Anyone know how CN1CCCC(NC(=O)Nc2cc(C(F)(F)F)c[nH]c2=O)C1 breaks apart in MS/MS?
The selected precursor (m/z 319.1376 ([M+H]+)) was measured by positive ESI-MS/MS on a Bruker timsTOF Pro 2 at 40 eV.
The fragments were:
m/z (Th) | I
70.065 | 10.6
98.097 | 100.0
115.123 | 5.9
141.026 | 7.0
141.103 | 16.9
161.032 | 3.8
179.044 | 43.7
205.022 | 32.2
